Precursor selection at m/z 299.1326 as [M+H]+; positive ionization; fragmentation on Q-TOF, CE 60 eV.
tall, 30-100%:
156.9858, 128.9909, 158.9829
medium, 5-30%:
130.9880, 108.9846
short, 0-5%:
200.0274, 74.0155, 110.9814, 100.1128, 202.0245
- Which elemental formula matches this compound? C15H20ClFN2O
- Deduced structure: CC1CCN(CCNC(=O)c2ccc(Cl)cc2F)CC1
